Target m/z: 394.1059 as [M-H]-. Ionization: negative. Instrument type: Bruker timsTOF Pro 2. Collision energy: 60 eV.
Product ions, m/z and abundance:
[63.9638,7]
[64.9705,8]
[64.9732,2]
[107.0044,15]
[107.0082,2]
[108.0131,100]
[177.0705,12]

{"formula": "C15H20F3N3O4S", "smiles": "CCNS(=O)(=O)C1CCN(C(=O)NCc2ccc(OC(F)F)c(F)c2)C1"}
